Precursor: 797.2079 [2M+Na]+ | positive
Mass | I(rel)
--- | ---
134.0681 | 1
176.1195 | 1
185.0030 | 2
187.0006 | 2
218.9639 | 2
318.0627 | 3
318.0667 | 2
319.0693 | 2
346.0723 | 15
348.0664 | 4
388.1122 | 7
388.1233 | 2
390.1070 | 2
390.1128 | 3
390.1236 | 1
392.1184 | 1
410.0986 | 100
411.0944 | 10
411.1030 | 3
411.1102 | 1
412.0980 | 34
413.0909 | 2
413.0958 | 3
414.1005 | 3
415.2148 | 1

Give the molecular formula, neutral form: C18H18ClN5O3. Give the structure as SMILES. COc1cc(C(=O)Nc2cccc(-n3cnnn3)c2)cc(Cl)c1OC(C)C. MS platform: Bruker timsTOF Pro 2. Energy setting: 40 eV. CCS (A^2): 281.6.
